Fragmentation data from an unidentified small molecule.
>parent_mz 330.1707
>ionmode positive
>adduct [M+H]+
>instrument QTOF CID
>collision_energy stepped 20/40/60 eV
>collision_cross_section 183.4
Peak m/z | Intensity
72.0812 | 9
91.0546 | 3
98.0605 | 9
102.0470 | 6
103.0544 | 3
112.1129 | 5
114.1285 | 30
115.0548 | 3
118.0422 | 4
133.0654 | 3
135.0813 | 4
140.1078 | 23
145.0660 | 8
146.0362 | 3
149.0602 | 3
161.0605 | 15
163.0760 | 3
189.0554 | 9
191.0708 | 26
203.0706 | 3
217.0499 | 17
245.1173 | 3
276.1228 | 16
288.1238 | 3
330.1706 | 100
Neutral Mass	329.1627
Formula	C19H23NO4
Rdbe	9
Groups	amide, methoxy, benzene ring
Smiles	CCCN(CC1CC1)C(=O)Cc1cc(=O)oc2cc(OC)ccc12
